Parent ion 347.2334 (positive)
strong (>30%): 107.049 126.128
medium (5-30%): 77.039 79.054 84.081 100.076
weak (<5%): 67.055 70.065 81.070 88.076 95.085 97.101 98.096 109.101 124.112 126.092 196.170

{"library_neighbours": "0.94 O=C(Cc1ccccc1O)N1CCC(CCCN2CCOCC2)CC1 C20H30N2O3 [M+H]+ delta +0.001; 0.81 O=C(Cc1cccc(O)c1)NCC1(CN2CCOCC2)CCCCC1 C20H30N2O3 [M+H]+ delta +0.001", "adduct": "[M+H]+", "candidate_formulas": "C20H30N2O3 (+1.4 ppm), C19H35ClO3 (-3.9 ppm), C15H30F4N2O2 (+5.1 ppm), C18H29F3N2O (+8.4 ppm); 19 CHNOPSFCl formulas within 10 ppm", "formula": "C20H30N2O3", "smiles": "O=C(Cc1cccc(O)c1)N1CCC(CCCN2CCOCC2)CC1", "name": "2-(3-hydroxyphenyl)-1-{4-[3-(morpholin-4-yl)propyl]piperidin-1-yl}ethan-1-one", "instrument": "Bruker timsTOF Pro 2", "collision_energy": "60 eV", "ccs": "175.4"}
